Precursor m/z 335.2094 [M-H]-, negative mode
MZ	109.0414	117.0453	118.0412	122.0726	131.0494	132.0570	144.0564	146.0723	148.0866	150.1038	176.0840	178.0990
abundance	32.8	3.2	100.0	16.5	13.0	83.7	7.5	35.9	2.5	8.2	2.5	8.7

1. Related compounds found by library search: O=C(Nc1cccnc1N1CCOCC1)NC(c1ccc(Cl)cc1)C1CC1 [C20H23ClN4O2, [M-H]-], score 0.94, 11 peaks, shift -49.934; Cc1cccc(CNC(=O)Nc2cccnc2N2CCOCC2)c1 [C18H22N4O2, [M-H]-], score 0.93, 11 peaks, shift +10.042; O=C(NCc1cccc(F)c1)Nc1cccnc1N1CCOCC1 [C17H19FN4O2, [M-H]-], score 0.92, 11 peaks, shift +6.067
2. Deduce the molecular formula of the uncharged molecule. C17H28N4O3
3. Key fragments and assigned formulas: 146.0723 C8H8N3-; 132.0570 C7H6N3-; 122.0726 C6H8N3-; 118.0412 C6H4N3-; 109.0414 C5H5N2O-
4. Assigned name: 3-(1-ethoxy-3-methylbutan-2-yl)-1-[2-(morpholin-4-yl)pyridin-3-yl]urea
5. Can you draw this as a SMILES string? CCOCC(NC(=O)Nc1cccnc1N1CCOCC1)C(C)C
6. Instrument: Bruker timsTOF Pro 2
7. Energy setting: 40 eV
8. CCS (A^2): 186.1
